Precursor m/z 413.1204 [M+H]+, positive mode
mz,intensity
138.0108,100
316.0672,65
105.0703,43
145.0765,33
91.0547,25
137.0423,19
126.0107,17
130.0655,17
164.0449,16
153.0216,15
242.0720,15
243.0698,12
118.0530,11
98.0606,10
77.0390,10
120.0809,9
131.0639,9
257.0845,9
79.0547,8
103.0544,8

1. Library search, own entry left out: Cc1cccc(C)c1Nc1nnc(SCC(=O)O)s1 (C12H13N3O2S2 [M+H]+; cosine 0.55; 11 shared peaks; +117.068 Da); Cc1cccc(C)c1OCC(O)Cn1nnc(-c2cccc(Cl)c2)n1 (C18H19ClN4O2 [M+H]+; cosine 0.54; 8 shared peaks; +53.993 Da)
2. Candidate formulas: C21H27Cl2O2P (+1.3 ppm), C21H21ClN4OS (+1.6 ppm), C14H18ClFN10S (+5.4 ppm), C14H20N8O3S2 (+7.6 ppm), C13H14F2N10O4 (-8.8 ppm); 228 CHNOPSFCl formulas within 10 ppm
3. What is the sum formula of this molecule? C21H21ClN4OS
4. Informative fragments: 77.0390 = phenyl
5. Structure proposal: Cc1ccc(C)c(-n2c(SCC3CCC(=O)N3)nnc2-c2ccccc2Cl)c1
6. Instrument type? Bruker timsTOF Pro 2
7. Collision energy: 60 eV
8. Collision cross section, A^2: 187.5
